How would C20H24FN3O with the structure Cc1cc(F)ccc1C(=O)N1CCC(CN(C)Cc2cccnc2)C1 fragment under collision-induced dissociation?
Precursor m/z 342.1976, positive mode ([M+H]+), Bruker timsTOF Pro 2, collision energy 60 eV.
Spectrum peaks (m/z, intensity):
65.039 20
83.029 159
92.050 103
94.066 107
109.045 999
137.040 508
